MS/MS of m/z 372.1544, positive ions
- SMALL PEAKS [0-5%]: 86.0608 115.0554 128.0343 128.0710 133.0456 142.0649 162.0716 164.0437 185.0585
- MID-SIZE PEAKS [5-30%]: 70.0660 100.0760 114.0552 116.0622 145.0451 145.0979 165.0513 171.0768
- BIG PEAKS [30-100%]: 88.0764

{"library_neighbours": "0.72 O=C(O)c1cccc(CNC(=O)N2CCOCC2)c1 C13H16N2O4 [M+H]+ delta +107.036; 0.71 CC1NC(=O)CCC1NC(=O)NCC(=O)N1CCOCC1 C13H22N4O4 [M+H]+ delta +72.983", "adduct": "[M+H]+", "neutral_mass": "371.1457", "formula": "C17H20F3N3O3", "precursor_ion": "C17H21F3N3O3+", "diagnostic_ions": "100.0760 = methylene-morpholinium", "smiles": "O=C(NCC(=O)N1CCOCC1)NC1CC1c1ccccc1C(F)(F)F", "instrument": "Bruker timsTOF Pro 2", "collision_energy": "60 eV", "ccs": "182.3"}
